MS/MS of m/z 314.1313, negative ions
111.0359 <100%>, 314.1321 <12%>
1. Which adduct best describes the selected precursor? [M-H]-
2. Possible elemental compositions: C17H18FN3O2 (+0.9 ppm), C14H22ClF4N (+2.8 ppm), C12H21N5O3S (+6.6 ppm), C10H23F2N5S2 (+7.2 ppm); 35 CHNOPSFCl formulas within 10 ppm
3. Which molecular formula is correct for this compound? C17H18FN3O2
4. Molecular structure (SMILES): O=C(NCc1ccccc1OC1CCC1)Nc1ccncc1F
5. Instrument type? Bruker timsTOF Pro 2
6. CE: 20 eV
7. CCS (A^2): 176.3
